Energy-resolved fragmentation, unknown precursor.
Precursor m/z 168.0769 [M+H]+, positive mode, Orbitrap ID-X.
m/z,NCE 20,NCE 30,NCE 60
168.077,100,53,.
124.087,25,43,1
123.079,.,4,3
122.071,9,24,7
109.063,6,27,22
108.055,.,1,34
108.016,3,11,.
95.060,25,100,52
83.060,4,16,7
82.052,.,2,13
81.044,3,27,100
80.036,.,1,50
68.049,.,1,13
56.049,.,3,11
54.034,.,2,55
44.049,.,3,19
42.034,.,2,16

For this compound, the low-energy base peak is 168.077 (C7H10N3O2+) and the high-energy base peak is 81.044 (C4H5N2+).
1. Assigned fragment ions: 124.087 C6H10N3+, 122.071 C6H8N3+, 109.063 C5H7N3+, 108.055 C5H6N3+, 81.044 C4H5N2+, 80.036 C4H4N2+, 56.049 C3H6N+, 54.034 C3H4N+
2. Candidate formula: C7H9N3O2
3. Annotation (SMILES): CN(CC(=O)O)c1cnccn1
